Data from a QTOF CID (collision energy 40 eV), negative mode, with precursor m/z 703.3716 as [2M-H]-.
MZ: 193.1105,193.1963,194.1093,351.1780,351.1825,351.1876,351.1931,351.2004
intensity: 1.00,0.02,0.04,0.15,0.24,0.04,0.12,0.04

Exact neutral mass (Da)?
352.1899
Parent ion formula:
C40H47N8O4-
MS2 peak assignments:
351.1825 C20H23N4O2-, 193.1105 C9H13N4O-
Identify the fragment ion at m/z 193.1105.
C9H13N4O-
Predicted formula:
C20H24N4O2
Q: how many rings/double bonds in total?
11
Q: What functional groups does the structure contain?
amide; benzene ring; piperidine; pyrazole
Structure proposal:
Cc1ccc(C=CCC(=O)N2CCCCC2c2[nH]ncc2C(N)=O)cc1
